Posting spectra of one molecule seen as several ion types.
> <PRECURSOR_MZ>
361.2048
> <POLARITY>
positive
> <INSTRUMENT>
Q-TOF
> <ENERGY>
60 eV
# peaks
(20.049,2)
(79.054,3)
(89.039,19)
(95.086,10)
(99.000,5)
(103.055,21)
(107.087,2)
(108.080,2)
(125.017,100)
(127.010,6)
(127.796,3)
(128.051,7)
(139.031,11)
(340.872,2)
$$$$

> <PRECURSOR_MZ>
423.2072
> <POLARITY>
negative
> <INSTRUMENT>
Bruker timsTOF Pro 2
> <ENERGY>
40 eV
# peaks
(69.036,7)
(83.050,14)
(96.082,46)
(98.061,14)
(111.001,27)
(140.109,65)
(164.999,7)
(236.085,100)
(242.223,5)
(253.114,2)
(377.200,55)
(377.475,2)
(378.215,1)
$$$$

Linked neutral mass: 378.2081 from 361.2048 as [M+H-H2O]+, 378.2090 from 423.2072 as [M+HCOO]-
Q: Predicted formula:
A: C21H31ClN2O2
Q: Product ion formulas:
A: from the [M+H-H2O]+ precursor, 139.031 C8H8Cl+, 125.017 C7H6Cl+, 103.055 C8H7+, 95.086 C7H11+, 89.039 C7H5+
Q: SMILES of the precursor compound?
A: CC(C)(C)CC(NC(=O)N1CCC(O)(C2CC2)CC1)c1ccc(Cl)cc1
